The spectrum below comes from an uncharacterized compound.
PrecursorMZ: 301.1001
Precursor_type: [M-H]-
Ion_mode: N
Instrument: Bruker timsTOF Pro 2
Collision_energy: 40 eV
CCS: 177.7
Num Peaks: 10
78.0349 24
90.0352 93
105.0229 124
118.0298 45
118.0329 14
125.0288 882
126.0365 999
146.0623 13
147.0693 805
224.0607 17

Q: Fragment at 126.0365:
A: C6H5FNO-
Q: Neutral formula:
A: C16H15FN2O3
Q: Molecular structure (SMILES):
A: CCC(=O)Nc1cccc(C(=O)Nc2ccc(O)cc2F)c1
